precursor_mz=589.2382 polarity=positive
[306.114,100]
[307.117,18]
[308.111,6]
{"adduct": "[2M+Na]+", "formula": "C14H21NO3S", "fragments": "306.114 C14H21NNaO3S+", "instrument": "Bruker timsTOF Pro 2", "collision_energy": "20/40/60 eV combined", "ccs": "253.8"}
